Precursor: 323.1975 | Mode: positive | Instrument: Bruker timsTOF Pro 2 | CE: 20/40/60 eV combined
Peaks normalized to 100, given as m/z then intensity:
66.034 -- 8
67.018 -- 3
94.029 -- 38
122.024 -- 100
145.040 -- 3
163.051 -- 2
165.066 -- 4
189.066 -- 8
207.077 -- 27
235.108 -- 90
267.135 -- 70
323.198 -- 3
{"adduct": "[M+H]+", "formula": "C17H26N2O4", "smiles": "c1(C(=O)N2CCOCC2CCOC)ccnc(OC(C)CC)c1"}
